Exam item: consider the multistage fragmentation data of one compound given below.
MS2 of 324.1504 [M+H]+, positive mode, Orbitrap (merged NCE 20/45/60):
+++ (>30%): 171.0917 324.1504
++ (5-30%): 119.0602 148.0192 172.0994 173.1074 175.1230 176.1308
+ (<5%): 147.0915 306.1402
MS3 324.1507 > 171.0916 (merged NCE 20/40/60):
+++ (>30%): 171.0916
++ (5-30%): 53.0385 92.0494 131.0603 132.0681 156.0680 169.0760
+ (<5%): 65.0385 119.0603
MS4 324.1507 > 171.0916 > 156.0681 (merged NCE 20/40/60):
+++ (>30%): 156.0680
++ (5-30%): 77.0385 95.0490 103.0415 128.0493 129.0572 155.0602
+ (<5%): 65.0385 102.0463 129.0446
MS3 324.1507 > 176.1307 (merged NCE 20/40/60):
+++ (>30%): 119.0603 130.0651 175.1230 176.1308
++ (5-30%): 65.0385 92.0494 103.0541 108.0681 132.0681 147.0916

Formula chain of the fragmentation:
C19H19FN3O+ -(C8H8FNO)-> C11H11N2+ -(CH3)-> C10H8N2+
C19H19FN3O+ -(C8H3FNO)-> C11H16N2+
formula	C19H18FN3O
smiles	c1(C#N)ccc(C(=O)Nc2ccccc2N2CCCCC2)c(F)c1
name	4-cyano-2-fluoro-N-(2-piperidin-1-ylphenyl)benzamide
